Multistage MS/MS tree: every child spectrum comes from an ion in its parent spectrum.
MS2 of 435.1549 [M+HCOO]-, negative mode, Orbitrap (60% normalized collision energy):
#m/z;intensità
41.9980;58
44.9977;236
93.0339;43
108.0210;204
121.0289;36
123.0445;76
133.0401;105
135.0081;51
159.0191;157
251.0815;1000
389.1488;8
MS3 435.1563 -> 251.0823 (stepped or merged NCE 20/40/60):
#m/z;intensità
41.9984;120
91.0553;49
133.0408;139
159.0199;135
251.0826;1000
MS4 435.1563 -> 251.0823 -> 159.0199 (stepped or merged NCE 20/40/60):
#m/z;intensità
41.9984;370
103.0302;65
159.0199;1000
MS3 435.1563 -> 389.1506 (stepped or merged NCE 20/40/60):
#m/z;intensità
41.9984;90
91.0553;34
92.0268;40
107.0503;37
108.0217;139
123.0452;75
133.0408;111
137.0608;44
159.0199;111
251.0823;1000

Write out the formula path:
C24H23N2O6- -(C9H12O4)-> C15H11N2O2- -(C7H8)-> C8H3N2O2-
C24H23N2O6- -(CH2O2)-> C23H21N2O4-
Formula: C23H22N2O4
Candidate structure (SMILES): COc1cccc(OC)c1C(=O)Nc1cccc(NC(=O)c2ccccc2C)c1
